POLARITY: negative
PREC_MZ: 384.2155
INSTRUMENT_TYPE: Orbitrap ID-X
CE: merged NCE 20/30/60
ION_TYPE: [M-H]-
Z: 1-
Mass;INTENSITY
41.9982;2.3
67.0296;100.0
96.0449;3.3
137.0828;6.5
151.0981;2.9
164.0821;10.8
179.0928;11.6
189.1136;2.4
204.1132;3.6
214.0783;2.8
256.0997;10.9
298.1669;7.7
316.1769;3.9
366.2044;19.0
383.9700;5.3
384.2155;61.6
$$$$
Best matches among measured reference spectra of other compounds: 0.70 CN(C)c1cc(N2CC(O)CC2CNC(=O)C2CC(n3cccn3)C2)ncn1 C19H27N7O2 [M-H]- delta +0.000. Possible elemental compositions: C19H27N7O2 (+0.4 ppm), C13H33Cl2N9 (-2.1 ppm), C17H37FNO3PS (+3.1 ppm), C17H32N5O3P (-3.9 ppm), C16H33F2N3O3S (+4.4 ppm); 23 CHNOPSFCl formulas within 5 ppm. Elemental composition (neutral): C19H27N7O2. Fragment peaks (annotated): 366.2044 C19H24N7O-, 298.1669 C16H20N5O-, 179.0928 C8H11N4O-, 164.0821 C8H10N3O-, 67.0296 C3H3N2-. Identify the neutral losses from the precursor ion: H2O (water) to 366.2044. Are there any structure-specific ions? 41.9982 = cyanate. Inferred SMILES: CN(C)c1cc(N2CC(O)CC2CNC(=O)C2CC(n3ccnc3)C2)ncn1.
